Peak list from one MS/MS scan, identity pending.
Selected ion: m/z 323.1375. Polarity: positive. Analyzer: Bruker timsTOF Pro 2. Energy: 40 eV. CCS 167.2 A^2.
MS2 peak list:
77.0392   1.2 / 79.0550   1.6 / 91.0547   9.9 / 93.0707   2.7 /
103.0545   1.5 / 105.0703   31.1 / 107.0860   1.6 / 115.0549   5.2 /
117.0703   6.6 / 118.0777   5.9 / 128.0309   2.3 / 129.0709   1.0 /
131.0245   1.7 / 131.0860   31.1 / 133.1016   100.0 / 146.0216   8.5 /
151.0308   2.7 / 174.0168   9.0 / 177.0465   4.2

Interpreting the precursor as [M+H]+ gives M = 323.1375 - 1.0073, i.e. 322.1302 Da.
Mass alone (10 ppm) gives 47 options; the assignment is C17H17F3N2O, error +2.9 ppm, RDBE 9.
Fragment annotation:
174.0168 C7H3F3NO+, loss of C10H15N
146.0216 C6H3F3N+, loss of C11H15NO
133.1016 C10H13+, loss of C7H5F3N2O
131.0860 C10H11+, loss of C7H7F3N2O
117.0703 C9H9+, loss of C8H9F3N2O
105.0703 C8H9+, loss of C9H9F3N2O
91.0547 C7H7+, loss of C10H11F3N2O; benzyl/tropylium
Structural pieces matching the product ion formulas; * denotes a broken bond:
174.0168 *C(=O)c1cccnc1C(F)(F)F
146.0216 *c1cccnc1C(F)(F)F
133.1016 *CCc1c(C)cccc1C
131.0860 *CCc1c(C)cccc1C
All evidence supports C17H17F3N2O with the connectivity FC(F)(F)c1ncccc1C(=O)NCCc1c(C)cccc1C.
